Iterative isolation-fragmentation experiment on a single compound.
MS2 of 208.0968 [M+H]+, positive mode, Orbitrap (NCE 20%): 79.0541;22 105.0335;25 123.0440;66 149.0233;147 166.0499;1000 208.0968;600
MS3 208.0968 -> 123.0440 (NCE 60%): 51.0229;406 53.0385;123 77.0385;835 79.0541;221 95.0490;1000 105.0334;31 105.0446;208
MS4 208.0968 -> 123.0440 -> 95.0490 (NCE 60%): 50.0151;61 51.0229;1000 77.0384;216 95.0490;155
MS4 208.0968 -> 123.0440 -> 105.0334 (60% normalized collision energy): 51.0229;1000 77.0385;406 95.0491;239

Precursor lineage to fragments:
C11H14NO3+ -(C4H7NO)-> C7H7O2+ -(CO)-> C6H7O+
C11H14NO3+ -(C4H7NO)-> C7H7O2+ -(H2O)-> C7H5O+
{"formula": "C11H13NO3", "smiles": "CC(C)NC(=O)c1ccc(C(=O)O)cc1", "name": "N-Isopropylterephthalamic acid"}
